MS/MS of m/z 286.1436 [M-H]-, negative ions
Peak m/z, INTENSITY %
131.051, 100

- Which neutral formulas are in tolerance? C7H19F2N7O3 (-3.0 ppm), C17H21NO3 (-4.4 ppm), C9H23ClFN5O2 (-5.4 ppm), C14H22FNO4 (-8.4 ppm); 19 CHNOPSFCl formulas within 10 ppm
- Which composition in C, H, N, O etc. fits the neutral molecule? C17H21NO3
- Main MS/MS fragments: 131.051 C9H7O-
- Structural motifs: carboxylic acid, amide, benzene ring, piperidine
- Give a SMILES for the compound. Cc1ccccc1CC(=O)N1CCC2(CC1)CC2C(=O)O
- Instrument: Bruker timsTOF Pro 2
- Which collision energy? 60 eV
- CCS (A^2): 177.6
